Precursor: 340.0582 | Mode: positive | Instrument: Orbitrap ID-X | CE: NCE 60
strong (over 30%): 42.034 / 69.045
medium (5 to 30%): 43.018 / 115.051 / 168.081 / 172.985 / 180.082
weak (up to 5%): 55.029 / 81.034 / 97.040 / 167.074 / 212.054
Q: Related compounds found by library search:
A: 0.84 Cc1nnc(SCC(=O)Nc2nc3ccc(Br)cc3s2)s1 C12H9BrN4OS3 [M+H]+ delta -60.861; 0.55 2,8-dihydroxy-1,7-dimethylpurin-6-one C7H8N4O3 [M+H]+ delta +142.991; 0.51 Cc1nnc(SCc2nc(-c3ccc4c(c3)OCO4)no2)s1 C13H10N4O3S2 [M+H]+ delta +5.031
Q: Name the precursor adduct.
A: [M+H]+
Q: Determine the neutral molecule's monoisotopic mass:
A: 339.0500
Q: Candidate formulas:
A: C11H18ClF4NS2 (+1.2 ppm), C12H8F3N7S (-1.4 ppm), C17H13N3OS2 (+2.7 ppm); 50 CHNOPSFCl formulas within 5 ppm
Q: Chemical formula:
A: C17H13N3OS2
Q: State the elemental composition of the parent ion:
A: C17H14N3OS2+
Q: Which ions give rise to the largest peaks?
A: 180.082 C13H10N+, 172.985 C5H5N2OS2+, 43.018 C2H3O+
Q: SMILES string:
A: Cc1nnc(SCC(=O)n2c3ccccc3c3ccccc32)s1
